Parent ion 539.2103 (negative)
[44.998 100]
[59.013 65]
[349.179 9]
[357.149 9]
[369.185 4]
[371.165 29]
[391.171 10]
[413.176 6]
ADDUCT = [M+HCOO]-
FORMULA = C26H32F2O7
FRAGMENTS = 59.013 C2H3O2-; 44.998 CHO2-
DIAGNOSTIC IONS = 59.013 = acetate or sugar cross-ring ion
RDBE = 10
CLASS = Steroids and steroid derivatives / Pregnane steroids
SMILES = FC1CC2C3CC(C)C(OC(C)=O)(C(=O)COC(C)=O)C3(C)CC(O)C2(F)C2(C)C=CC(=O)C=C12
NAME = Diflorasone diacetate
INSTRUMENT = Orbitrap ID-X
COLLISION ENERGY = 30% (normalized)
